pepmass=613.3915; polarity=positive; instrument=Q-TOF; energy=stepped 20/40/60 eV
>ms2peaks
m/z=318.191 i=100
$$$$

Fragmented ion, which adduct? [2M+Na]+
Identify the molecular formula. C14H25N5O2
